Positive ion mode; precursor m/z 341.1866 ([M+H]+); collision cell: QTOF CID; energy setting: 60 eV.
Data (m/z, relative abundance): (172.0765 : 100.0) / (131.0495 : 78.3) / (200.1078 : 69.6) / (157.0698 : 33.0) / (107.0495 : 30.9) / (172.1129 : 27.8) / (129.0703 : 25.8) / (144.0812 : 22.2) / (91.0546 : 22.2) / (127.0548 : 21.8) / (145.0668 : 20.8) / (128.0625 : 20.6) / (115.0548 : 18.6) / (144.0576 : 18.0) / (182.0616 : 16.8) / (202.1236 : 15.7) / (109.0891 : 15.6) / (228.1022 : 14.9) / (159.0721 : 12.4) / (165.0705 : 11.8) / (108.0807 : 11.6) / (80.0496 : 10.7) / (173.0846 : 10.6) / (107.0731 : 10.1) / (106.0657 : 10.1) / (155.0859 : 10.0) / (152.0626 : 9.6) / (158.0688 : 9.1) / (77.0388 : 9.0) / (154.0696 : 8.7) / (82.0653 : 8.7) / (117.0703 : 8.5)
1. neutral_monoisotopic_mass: 340.1787
2. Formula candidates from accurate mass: C14H30Cl2N4O (-1.0 ppm), C20H24N2O3 (+1.9 ppm), C10H25FN8O2S (-3.5 ppm), C11H29N6O2PS (-5.0 ppm), C14H29ClN2O5 (+8.3 ppm); 41 CHNOPSFCl formulas within 10 ppm
3. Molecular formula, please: C20H24N2O3
4. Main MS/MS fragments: 200.1078 C13H14NO+; 172.1129 C12H14N+; 172.0765 C11H10NO+; 144.0812 C10H10N+; 131.0495 C9H7O+; 129.0703 C10H9+; 107.0495 C7H7O+; 91.0546 C7H7+
5. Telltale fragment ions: 91.0546 = benzyl/tropylium
6. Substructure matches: urea; benzene ring; piperidine
7. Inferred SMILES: O=C(NC1CC2CCC1O2)N1CCCC2(C=Cc3ccccc3O2)C1
8. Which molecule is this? rac-N-[(1R,2S,4S)-7-oxabicyclo[2.2.1]heptan-2-yl]spiro[chromene-2,3'-piperidine]-1'-carboxamide
